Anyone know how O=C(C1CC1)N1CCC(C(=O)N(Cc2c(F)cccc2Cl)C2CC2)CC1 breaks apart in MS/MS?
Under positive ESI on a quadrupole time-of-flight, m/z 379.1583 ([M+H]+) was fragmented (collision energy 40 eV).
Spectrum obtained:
strong (>30%): 143.007 [C7H5ClF+] 112.076 [C6H10NO+]
medium (5-30%): 200.064 [C10H12ClFN+] 152.108 84.081 [C5H10N+] 69.034 [C4H5O+]
